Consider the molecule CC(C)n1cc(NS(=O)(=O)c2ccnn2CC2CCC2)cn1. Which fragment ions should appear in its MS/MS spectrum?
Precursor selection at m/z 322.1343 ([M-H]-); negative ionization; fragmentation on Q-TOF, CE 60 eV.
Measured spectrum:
65.015:3[C3HN2-] 67.031:38[C3H3N2-] 80.051:11[C5H6N-] 105.046:3[C6H5N2-] 107.062:36[C6H7N2-] 108.082:100 135.092:15[C8H11N2-] 171.023:18[C6H7N2O2S-] 199.055:6[C8H11N2O2S-] 251.050:2[C9H9N5O2S-] 252.057:3[C9H10N5O2S-] 264.057:2[C10H10N5O2S-]
CCS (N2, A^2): 175.7
